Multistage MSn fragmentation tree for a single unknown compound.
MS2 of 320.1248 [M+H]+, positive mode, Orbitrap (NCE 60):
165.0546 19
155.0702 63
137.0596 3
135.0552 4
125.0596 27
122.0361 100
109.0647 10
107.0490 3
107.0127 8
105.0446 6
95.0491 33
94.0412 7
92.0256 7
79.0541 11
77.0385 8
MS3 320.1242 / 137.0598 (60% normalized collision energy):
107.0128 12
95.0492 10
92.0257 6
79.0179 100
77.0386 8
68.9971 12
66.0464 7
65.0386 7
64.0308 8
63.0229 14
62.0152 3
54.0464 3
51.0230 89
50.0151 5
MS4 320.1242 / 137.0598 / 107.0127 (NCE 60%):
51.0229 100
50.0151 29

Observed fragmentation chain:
C15H18N3O5+, minus C7H9N3O3 gives C8H9O2+, minus C2H6 gives C6H3O2+
Question: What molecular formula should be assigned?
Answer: C15H17N3O5
Question: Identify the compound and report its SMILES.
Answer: COc1cc(OC)cc(C(=O)N2CCC3(C2)NC(=O)NC3=O)c1
